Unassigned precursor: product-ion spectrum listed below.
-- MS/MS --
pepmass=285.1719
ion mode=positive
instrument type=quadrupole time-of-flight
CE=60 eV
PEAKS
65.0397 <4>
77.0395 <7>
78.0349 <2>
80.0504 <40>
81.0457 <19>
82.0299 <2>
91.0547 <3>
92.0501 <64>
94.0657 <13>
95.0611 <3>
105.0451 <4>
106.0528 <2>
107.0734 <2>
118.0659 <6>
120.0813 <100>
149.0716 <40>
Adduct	[M+H]+
Formula	C16H20N4O
Smiles	Cc1cccnc1CCNC(=O)c1cc(C2CC2)n(C)n1
